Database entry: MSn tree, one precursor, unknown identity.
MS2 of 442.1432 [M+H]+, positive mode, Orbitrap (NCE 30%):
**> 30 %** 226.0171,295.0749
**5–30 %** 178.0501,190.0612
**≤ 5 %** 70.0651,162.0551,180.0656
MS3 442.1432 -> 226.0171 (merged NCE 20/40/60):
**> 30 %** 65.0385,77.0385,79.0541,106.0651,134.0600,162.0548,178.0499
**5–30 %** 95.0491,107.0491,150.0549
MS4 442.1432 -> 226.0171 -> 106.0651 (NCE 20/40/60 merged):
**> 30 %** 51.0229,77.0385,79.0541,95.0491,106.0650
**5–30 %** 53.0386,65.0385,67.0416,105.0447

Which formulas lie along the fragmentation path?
C22H24N3O5S+ -(C13H16N2O)-> C9H8NO4S+ -(C2O4S)-> C7H8N+
Give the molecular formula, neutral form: C22H23N3O5S. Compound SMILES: Cc1cc2c(cc1S(=O)(=O)N1CCCC1C(=O)N1CCc3ccccc31)OCC(=O)N2. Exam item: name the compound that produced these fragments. 7-{[2-(2,3-DIHYDRO-1H-INDOLE-1-CARBONYL)PYRROLIDIN-1-YL]SULFONYL}-6-METHYL-3,4-DIHYDRO-2H-1,4-BENZOXAZIN-3-ONE.
